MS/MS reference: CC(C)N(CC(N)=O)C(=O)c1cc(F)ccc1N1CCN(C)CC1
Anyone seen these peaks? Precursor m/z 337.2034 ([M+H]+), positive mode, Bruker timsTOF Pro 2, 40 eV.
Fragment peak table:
86.0605:100[C4H8NO+] 150.0722:26[C9H9FN+] 162.0718:24[C10H9FN+] 164.0513:24[C9H7FNO+] 164.0876:21[C10H11FN+] 178.0672:75[C10H9FNO+] 192.0825:21[C11H11FNO+] 203.0986:50[C12H12FN2+]
Ion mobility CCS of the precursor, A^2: 172.2
